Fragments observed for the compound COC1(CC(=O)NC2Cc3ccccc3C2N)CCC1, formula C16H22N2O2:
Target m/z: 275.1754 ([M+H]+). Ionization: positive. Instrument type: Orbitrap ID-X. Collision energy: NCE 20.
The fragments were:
High (above 30% of base peak)	132.081 [C9H10N+]; 226.123 [C15H16NO+]; 258.149 [C16H20NO2+]
Mid (5-30%)	85.065 [C5H9O+]; 95.049 [C6H7O+]; 127.075 [C7H11O2+]; 141.070; 158.060 [C10H8NO+]; 183.117
Low (below 5%)	69.070 [C5H9+]; 181.101; 184.112 [C13H14N+]
